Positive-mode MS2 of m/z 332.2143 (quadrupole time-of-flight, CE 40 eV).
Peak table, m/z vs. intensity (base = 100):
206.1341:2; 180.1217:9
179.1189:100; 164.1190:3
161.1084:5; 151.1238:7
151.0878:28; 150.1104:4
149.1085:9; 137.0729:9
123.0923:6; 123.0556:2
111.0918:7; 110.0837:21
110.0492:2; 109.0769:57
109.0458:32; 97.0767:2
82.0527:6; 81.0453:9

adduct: [M+H]+
precursor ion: C19H27FN3O+
diagnostic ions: 109.0458 = fluorobenzyl
formula: C19H26FN3O
groups: secondary amine, benzene ring, imidazole, aryl fluoride
smiles: C1COC(c2nccn2CC)C(NC(C)Cc2ccccc2F)C1
name: (2S,3S)-2-(1-ethyl-1H-imidazol-2-yl)-N-[1-(2-fluorophenyl)propan-2-yl]oxan-3-amine
